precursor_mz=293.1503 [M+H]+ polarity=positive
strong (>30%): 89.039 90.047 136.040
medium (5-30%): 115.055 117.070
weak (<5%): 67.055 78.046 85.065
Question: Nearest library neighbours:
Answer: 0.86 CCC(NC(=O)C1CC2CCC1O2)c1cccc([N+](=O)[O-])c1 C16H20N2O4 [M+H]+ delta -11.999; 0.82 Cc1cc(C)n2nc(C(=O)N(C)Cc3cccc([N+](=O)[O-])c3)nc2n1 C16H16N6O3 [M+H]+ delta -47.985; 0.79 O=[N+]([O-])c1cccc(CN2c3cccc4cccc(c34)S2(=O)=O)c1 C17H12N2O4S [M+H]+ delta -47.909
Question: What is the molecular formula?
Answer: C15H20N2O4
Question: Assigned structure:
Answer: CCC(NC(=O)C1CCOCC1)c1cccc([N+](=O)[O-])c1
Question: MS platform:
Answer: Bruker timsTOF Pro 2
Question: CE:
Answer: 60 eV
Question: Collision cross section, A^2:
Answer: 171.5
